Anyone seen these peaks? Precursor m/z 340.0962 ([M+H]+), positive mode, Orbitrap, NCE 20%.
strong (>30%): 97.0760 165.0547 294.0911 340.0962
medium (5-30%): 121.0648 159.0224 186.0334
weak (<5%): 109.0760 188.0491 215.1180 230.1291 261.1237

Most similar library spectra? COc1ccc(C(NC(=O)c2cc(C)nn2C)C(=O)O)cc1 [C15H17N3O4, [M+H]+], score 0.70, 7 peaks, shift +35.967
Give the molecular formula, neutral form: C14H17N3O5S
Neutral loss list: CH2O2 (formic acid (or H2O + CO)) to 294.0911
How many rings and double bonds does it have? 8
Identify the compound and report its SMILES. c1ccc(CNS(=O)(=O)c2c(C)cnn2C)cc1OCC(=O)O
